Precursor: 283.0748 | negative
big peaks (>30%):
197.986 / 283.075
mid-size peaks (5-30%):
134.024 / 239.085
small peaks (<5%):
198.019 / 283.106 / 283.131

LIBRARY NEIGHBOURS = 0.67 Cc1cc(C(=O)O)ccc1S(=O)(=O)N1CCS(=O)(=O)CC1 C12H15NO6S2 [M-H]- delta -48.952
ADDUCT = [M-H]-
FORMULA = C12H16N2O4S
FRAGMENTS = 239.085 C11H15N2O2S-, 197.986 C7H4NO4S-, 134.024 C7H4NO2-
NEUTRAL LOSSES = CO2 (carbon dioxide) to 239.085; C5H11N (piperidine) to 197.986
SMILES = O=C(O)c1ccccc1NS(=O)(=O)N1CCCCC1
NAME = 2-[(piperidine-1-sulfonyl)amino]benzoic acid
INSTRUMENT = Orbitrap ID-X
COLLISION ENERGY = 20% (normalized)
